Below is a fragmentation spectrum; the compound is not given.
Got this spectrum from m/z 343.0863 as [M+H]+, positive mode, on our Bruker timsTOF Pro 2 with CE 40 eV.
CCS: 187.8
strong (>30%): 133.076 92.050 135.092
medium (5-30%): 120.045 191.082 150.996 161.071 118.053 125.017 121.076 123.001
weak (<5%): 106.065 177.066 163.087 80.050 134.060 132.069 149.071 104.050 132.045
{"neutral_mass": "342.0787", "fragments": "191.082 C10H11N2O2+, 135.092 C8H11N2+, 133.076 C8H9N2+, 120.045 C7H6NO+, 92.050 C6H6N+", "formula": "C16H14N4O3S", "smiles": "c1cncc(C2C(c3nc(-c4ccsc4)no3)OCC(=O)N2C)c1"}
